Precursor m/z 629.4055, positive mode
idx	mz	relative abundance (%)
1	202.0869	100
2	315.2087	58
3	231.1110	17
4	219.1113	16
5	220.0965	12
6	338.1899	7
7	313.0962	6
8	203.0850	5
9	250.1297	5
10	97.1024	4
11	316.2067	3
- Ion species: [2M+H]+
- Assigned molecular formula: C19H26N2O2
- Report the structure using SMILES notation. CC(C)C1(CNC(=O)c2cccc(CN3CCCC3=O)c2)CC1
- Instrument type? Bruker timsTOF Pro 2
- Collision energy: 40 eV
- CCS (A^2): 248.2
